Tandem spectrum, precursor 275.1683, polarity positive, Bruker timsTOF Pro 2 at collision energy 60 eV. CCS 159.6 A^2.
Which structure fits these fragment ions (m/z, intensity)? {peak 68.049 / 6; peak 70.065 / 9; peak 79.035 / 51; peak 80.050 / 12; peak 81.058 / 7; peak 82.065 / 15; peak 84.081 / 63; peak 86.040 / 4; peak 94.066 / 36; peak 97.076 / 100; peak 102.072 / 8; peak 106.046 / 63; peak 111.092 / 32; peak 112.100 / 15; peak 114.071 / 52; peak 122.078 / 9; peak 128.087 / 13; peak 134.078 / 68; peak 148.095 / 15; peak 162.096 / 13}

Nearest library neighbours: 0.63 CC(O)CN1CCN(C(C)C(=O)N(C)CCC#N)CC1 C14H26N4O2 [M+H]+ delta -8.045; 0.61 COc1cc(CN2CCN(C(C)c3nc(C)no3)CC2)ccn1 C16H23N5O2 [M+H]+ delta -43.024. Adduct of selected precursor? [M+H]+. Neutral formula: C12H20F2N4O. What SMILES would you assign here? Cc1noc(C(C)N2CCN(CC(C)(F)F)CC2)n1.
